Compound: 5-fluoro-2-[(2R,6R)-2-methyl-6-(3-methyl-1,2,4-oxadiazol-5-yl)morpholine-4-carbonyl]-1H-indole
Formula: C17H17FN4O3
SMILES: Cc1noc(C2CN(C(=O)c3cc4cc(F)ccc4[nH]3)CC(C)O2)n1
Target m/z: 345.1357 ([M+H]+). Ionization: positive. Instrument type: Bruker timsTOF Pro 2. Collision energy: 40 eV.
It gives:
{"mz_array": [83.0234, 100.0766, 107.0298, 134.0415, 162.0363],
 "intensity_array": [4, 5, 7, 16, 100],
 "ann": ["C3H3N2O+", "C5H10NO+", "", "C8H5FN+", "C9H5FNO+"]}
Collision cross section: 180.4
